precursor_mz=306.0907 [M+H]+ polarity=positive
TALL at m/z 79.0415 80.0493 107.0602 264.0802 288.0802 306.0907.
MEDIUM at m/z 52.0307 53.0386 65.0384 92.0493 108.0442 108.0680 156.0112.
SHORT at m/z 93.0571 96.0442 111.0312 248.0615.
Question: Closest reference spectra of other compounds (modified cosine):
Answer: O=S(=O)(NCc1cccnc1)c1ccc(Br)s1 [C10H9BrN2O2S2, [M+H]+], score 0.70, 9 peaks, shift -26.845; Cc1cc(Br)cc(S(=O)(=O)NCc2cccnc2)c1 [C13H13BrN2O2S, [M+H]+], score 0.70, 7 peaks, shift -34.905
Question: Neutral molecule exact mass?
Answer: 305.0834
Question: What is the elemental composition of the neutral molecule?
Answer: C14H15N3O3S
Question: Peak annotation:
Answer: 288.0802 C14H14N3O2S+; 264.0802 C12H14N3O2S+; 156.0112 C6H6NO2S+; 108.0680 C6H8N2+; 107.0602 C6H7N2+; 92.0493 C6H6N+; 80.0493 C5H6N+; 79.0415 C5H5N+
Question: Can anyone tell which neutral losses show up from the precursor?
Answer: H2O (water) to 288.0802; C2H2O (ketene) to 264.0802
Question: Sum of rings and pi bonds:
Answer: 9
Question: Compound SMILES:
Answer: CC(=O)Nc1ccc(S(=O)(=O)NCc2cccnc2)cc1
Question: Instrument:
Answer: Orbitrap ID-X, MSn scans merged into one pseudo-MS2
Question: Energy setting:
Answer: stepped or merged NCE 20/40/45/60
